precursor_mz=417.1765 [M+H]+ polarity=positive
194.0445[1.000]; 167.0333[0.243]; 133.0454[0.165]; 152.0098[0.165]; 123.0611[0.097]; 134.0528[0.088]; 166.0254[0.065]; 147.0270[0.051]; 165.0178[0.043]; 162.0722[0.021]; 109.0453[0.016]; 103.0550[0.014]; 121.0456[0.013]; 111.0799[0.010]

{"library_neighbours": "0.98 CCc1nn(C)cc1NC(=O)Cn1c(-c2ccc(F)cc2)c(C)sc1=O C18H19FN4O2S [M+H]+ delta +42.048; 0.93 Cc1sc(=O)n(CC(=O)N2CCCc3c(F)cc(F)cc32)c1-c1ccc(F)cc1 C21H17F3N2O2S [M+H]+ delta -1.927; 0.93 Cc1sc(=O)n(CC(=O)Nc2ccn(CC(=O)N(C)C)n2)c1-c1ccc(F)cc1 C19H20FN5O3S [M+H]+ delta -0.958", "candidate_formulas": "C21H25FN4O2S (+2.4 ppm), C13H21F5N8O2 (-3.7 ppm), C19H25N6O3P (-8.1 ppm); 148 CHNOPSFCl formulas within 10 ppm", "formula": "C21H25FN4O2S", "fragments": "194.0445 C10H9FNS+", "smiles": "CCc1c(NC(=O)Cn2c(-c3ccc(F)cc3)c(C)sc2=O)cnn1CC(C)C", "instrument": "Bruker timsTOF Pro 2", "collision_energy": "60 eV", "ccs": "204.9"}
